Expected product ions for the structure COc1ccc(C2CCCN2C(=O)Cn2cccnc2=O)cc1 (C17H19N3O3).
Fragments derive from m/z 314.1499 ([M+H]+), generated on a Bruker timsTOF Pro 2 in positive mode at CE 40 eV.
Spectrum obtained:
ion at 70.065, 0.087 "C4H8N+" | ion at 82.029, 0.167 "C4H4NO+" | ion at 91.054, 0.097 "C7H7+" | ion at 107.049, 0.031 "C7H7O+" | ion at 109.040, 1.000 "C5H5N2O+"
ion at 111.055, 0.089 "C5H7N2O+" | ion at 119.049, 0.039 "C8H7O+" | ion at 121.065, 0.420 "C8H9O+" | ion at 124.050, 0.042 "C5H6N3O+" | ion at 129.070, 0.032 "C10H9+"
ion at 137.035, 0.457 "C6H5N2O2+" | ion at 146.073, 0.073 "C8H8N3+" | ion at 159.080, 0.030 "C11H11O+" | ion at 161.097, 0.187 "C11H13O+" | ion at 176.107, 0.215 "C11H14NO+"
ion at 218.118, 0.033 "C13H16NO2+"
CCS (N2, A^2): 178.1
